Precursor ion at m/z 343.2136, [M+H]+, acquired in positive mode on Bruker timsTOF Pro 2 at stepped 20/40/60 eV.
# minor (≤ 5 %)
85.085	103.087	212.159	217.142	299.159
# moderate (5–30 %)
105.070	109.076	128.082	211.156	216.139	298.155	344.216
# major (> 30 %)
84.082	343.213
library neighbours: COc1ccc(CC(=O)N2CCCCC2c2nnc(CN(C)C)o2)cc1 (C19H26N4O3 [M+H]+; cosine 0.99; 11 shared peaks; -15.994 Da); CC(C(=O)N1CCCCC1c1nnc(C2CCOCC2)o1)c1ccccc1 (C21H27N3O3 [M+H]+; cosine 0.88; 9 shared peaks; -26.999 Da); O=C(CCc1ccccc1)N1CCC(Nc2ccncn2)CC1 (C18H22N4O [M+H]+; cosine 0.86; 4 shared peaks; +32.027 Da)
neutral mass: 342.2056
formula: C19H26N4O2
smiles: Cc1ccccc1CC(=O)N1CCCCC1c1nnc(CN(C)C)o1
